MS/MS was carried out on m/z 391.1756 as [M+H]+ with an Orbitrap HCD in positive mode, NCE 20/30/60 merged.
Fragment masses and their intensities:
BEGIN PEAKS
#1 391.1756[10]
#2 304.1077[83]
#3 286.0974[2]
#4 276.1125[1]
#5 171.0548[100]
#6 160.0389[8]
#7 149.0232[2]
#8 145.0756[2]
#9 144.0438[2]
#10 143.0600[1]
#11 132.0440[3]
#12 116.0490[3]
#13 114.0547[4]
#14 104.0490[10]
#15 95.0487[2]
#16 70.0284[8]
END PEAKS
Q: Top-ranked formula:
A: C22H22N4O3
Q: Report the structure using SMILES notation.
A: Cc1c(NC(=O)c2cnn(-c3ccccc3)c2)cccc1C(=O)N1CCOCC1
